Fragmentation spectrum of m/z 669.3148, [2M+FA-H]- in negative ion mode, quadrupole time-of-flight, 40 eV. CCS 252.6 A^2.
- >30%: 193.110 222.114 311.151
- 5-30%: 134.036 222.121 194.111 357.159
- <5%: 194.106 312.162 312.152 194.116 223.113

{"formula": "C17H20N4O2", "smiles": "Cc1cc(NC(=O)C2CCCN2C(=O)Cc2ccccc2)[nH]n1"}
